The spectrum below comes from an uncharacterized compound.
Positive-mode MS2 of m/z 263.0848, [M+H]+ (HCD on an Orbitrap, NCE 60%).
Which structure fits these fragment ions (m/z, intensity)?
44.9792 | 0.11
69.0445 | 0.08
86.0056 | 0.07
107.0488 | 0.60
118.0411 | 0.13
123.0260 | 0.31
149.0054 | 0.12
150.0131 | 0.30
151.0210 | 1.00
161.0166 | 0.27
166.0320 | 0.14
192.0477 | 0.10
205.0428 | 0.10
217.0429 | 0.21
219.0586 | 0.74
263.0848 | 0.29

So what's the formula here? C13H14N2O2S
Best-matching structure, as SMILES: Oc1ccc(-c2csc(N3CCOCC3)n2)cc1
